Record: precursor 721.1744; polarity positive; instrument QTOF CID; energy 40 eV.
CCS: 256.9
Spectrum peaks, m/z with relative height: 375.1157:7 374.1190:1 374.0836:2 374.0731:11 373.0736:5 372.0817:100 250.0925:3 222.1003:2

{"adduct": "[2M+Na]+", "neutral_mass": "349.0919", "formula": "C16H19N3O2S2", "groups": "amide, pyrrolidine, thiophene, thiazole", "smiles": "c1c(C(=O)N2CCCC2C(=O)Nc2nccs2)sc(CC)c1C", "name": "1-(5-ethyl-4-methylthiophene-2-carbonyl)-N-(1,3-thiazol-2-yl)pyrrolidine-2-carboxamide"}
